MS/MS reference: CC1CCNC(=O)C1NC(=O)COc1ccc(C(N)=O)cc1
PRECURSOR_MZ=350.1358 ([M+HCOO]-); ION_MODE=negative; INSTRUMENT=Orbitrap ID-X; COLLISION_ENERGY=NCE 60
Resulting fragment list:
strong (>30%): 44.9977
medium (5-30%): 93.0340 [C6H5O-] 136.0398 [C7H6NO2-]
